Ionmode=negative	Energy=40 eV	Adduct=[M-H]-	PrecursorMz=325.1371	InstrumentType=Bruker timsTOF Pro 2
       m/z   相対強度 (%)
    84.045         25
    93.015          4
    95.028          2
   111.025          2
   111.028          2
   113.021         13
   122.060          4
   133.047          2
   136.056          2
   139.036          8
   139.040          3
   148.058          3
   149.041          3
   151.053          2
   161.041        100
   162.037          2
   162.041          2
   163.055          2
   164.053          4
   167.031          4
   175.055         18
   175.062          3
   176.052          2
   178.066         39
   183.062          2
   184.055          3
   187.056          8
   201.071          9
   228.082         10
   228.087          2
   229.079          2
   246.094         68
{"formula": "C16H20F2N2O3", "groups": "amide; alcohol; benzene ring; piperidine; aryl fluoride", "smiles": "NC(=O)CC1(O)CCCN(C(=O)CCc2ccc(F)cc2F)C1"}
